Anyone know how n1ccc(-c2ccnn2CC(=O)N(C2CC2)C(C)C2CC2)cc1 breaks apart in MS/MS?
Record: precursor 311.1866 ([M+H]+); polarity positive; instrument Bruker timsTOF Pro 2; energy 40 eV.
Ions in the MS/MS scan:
DOMINANT, above 30% of base peak: m/z 158.072 [C9H8N3+], 243.124 [C13H15N4O+]
INTERMEDIATE, 5-30%: m/z 146.072 [C8H8N3+], 186.066 [C10H8N3O+], 311.187 [C18H23N4O+]
Collision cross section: 185.5
